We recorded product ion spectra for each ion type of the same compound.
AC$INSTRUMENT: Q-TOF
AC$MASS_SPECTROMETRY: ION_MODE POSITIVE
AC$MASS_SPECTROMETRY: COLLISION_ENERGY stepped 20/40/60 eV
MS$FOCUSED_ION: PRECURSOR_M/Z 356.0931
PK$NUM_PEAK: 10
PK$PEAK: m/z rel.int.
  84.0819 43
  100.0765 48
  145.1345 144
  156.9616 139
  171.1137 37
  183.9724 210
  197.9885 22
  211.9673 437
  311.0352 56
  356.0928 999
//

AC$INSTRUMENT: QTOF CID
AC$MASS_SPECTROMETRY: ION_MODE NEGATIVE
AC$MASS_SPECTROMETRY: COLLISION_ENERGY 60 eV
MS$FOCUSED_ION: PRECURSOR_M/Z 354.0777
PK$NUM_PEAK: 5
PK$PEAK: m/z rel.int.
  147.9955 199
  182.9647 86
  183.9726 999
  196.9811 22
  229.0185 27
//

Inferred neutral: 355.0858 from 356.0931 as [M+H]+, 355.0850 from 354.0777 as [M-H]-
Question: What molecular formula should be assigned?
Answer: C16H19Cl2N3O2
Question: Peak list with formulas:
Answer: from the [M-H]- precursor, 183.9726 C8H4Cl2N-; 182.9647 C8H3Cl2N-; 147.9955 C8H3ClN-
Question: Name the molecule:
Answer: {[4-(3,5-dichloro-1H-indole-2-carbonyl)morpholin-2-yl]methyl}dimethylamine
Question: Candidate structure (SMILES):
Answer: O=C(c1[nH]c2ccc(Cl)cc2c1Cl)N1CCOC(CN(C)C)C1
